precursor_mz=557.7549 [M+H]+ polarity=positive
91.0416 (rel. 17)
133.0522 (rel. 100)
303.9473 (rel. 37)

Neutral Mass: 556.7482
Formula: C9H6I3NO3
Fragments: 303.9473 C9H7INO3+
Smiles: CC(=O)Nc1c(I)cc(I)c(C(=O)O)c1I
Name: Acetrizoic acid
Instrument: Orbitrap ID-X, MSn scans merged into one pseudo-MS2
Collision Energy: NCE 20/30/40/60 merged
